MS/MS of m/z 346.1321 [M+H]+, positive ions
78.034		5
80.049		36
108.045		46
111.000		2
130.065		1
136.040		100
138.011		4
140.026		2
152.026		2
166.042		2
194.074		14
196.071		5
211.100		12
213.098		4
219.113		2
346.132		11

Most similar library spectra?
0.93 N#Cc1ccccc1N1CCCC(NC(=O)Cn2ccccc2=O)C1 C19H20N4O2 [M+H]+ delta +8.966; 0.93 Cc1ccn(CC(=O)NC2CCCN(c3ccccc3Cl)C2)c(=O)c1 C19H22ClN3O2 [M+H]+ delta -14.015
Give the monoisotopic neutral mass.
345.1244
Predicted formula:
C18H20ClN3O2
Write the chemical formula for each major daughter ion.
211.100 C11H16ClN2+; 194.074 C11H13ClN+; 136.040 C7H6NO2+; 108.045 C6H6NO+; 80.049 C5H6N+
Rings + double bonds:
10
Which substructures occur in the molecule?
amide; aniline nitrogen; benzene ring; pyridine; piperidine; aryl chloride
What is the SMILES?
O=C(Cn1ccccc1=O)NC1CCCN(c2ccccc2Cl)C1
MS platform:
Bruker timsTOF Pro 2
Collision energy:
stepped 20/40/60 eV
Collision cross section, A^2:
176.7
